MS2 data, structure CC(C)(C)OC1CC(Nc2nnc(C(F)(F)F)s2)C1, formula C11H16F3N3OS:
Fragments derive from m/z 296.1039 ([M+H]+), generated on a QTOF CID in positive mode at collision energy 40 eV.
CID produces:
Strong, >30%: [170.000]
Medium, 5-30%: [149.994 / 222.032]
Weak, <5%: [111.017 / 152.972 / 170.999 / 109.101 / 91.011 / 195.019 / 205.005 / 196.014]
Collision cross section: 170.8
